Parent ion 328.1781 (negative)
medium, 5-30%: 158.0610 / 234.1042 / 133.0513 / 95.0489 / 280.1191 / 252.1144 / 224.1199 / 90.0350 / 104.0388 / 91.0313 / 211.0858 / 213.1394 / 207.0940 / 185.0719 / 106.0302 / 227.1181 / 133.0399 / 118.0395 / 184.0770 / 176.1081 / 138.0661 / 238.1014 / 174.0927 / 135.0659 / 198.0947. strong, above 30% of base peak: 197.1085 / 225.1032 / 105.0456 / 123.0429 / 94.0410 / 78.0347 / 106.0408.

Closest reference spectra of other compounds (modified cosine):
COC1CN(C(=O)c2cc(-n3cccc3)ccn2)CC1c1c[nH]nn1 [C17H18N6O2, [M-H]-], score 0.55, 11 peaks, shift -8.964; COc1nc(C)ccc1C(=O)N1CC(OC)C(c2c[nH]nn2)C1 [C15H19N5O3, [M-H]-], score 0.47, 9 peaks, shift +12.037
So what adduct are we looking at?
[M-H]-
Give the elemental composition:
C17H23N5O2
Groups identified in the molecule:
amide; methoxy; pyridine; pyrrolidine
Inferred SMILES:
COC1CN(C(=O)c2ccc(C(C)(C)C)cn2)CC1c1c[nH]nn1
Instrument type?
Bruker timsTOF Pro 2
Which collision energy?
60 eV
CCS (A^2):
192.3
